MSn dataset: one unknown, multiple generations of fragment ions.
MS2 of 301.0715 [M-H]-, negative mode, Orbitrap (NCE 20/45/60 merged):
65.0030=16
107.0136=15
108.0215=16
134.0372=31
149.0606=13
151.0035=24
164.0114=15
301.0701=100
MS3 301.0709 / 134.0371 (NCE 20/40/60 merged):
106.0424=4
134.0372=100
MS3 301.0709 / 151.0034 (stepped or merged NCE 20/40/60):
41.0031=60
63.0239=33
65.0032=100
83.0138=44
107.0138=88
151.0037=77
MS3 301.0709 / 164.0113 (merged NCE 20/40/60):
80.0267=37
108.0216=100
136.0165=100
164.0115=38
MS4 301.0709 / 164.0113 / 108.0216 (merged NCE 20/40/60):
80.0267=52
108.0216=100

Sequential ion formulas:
C16H13O6-, minus C8H7O4 gives C8H6O2-
C16H13O6-, minus C9H10O2 gives C7H3O4-
C16H13O6-, minus C8H9O2 gives C8H4O4-, minus C2O2 gives C6H4O2-
FORMULA	C16H14O6
CLASS	O-methylated flavonoids
SMILES	COc1cc(C2CC(=O)c3c(O)cc(O)cc3O2)ccc1O
NAME	Homoeriodictyol
REPORTED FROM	Eriodictyon californicum, Viscum angulatum, Tanacetum sibiricum and 8 more
